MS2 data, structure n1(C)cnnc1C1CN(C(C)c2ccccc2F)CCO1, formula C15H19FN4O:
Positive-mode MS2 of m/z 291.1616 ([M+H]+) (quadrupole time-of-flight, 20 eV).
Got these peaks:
**ABUNDANT (above 30% of base peak)** 169.109
**LESS ABUNDANT (5-30%)** 291.162 123.061
**LOW ABUNDANCE (below 5%)** 86.060
